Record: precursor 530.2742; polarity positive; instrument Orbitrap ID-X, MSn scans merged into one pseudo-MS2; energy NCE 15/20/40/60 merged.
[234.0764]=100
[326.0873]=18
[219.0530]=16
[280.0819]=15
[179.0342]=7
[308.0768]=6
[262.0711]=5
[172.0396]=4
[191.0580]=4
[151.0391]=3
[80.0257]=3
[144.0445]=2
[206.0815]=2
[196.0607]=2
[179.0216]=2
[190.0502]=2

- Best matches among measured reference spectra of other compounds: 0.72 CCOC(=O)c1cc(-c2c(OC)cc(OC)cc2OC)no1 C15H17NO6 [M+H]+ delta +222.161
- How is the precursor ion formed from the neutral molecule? [M+H]+
- What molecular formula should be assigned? C29H39NO8
- Best-matching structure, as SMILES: OC(=O)C(CCC(=O)O)N1Cc2c(cc(OC)c(OCC=C(C)CCC=C(C)CCC=C(C)C)c2O)C1=O
